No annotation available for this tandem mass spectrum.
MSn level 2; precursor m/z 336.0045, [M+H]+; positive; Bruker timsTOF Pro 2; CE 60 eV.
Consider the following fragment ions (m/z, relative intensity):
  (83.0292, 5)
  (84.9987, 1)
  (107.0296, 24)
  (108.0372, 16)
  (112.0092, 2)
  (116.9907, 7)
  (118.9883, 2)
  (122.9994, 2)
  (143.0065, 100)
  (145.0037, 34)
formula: C11H11ClFN3O2S2
smiles: c1(F)cccc(Cl)c1CN(C)c1ncc(S(N)(=O)=O)s1
